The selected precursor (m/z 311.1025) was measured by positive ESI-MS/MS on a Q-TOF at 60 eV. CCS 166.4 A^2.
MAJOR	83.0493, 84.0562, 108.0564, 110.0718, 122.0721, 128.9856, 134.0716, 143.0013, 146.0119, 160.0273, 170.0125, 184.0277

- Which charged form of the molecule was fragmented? [M+H]+
- Monoisotopic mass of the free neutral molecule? 310.0945
- Candidate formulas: C8H16FN6O4P (-0.8 ppm), C14H18ClF3O2 (+1.6 ppm), C17H20ClFS (-1.9 ppm), C12H15ClN6O2 (+2.3 ppm), C11H19ClN2O6 (+6.6 ppm); 60 CHNOPSFCl formulas within 10 ppm
- What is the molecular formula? C12H15ClN6O2
- Any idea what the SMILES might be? COc1ncc(Cl)c(NCC2CCC(c3ncn[nH]3)O2)n1
